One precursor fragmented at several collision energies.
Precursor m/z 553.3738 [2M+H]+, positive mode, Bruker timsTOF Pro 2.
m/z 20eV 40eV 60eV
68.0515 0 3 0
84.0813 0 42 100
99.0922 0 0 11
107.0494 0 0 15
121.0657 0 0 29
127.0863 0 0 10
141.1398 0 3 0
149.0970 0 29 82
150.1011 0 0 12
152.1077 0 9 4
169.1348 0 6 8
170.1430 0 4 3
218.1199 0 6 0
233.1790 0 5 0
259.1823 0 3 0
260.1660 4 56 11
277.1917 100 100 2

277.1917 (C16H25N2O2+) rules the low-energy spectrum, and 84.0813 (C5H10N+) rules the high-energy one.
{"fragments": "277.1917 C16H25N2O2+; 260.1660 C16H22NO2+; 149.0970 C10H13O+; 127.0863 C6H11N2O+; 121.0657 C8H9O+; 107.0494 C7H7O+; 99.0922 C5H11N2+; 84.0813 C5H10N+", "formula": "C16H24N2O2", "smiles": "C1CC(N)CN(C(=O)C(CC)Oc2ccccc2C)C1"}
